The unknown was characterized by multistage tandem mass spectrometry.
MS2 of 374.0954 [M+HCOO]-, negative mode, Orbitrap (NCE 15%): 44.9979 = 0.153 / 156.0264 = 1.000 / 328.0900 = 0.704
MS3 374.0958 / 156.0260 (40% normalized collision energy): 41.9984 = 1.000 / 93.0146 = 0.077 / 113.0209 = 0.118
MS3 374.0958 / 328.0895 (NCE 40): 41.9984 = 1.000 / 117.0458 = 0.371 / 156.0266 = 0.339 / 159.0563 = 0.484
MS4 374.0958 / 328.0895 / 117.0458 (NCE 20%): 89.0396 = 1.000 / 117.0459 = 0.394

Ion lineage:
C18H14F2N3O4-, minus CH2O2 gives C17H12F2N3O2-, minus C10H7F2NO2 gives C7H5N2-
What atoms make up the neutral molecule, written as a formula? C17H13F2N3O2
Structure, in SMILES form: O=C(NCCc1nnc(-c2ccccc2)o1)c1ccc(F)c(F)c1
